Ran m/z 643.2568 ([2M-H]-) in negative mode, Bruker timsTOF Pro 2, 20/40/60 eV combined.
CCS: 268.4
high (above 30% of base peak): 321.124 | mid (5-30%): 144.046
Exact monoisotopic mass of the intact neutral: 322.1317. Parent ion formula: C38H35N4O6-. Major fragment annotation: 321.124 C19H17N2O3-, 144.046 C9H6NO-. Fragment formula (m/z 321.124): C19H17N2O3-. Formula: C19H18N2O3. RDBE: 12. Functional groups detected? amide; benzene ring; pyridine. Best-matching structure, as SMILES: CCCOc1cccc(NC(=O)c2c[nH]c(=O)c3ccccc23)c1.
